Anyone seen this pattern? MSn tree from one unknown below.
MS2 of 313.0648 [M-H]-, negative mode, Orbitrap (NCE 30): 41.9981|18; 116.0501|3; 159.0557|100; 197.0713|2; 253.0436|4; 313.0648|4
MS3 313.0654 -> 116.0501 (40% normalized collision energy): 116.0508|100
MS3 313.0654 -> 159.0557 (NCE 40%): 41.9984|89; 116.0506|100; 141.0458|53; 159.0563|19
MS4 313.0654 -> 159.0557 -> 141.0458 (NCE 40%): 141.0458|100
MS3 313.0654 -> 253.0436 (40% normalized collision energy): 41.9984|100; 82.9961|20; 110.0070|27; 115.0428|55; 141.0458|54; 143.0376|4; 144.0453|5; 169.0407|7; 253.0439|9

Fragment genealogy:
C16H13N2O3S- -(C8H7NO3S)-> C8H6N-
C16H13N2O3S- -(C7H6O2S)-> C9H7N2O- -(H2O)-> C9H5N2-
C16H13N2O3S- -(C2H4O2)-> C14H9N2OS-
Q: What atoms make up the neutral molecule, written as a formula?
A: C16H14N2O3S
Q: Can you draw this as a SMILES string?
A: O=C(O)CC(NC(=O)c1ccc2cc[nH]c2c1)c1cccs1
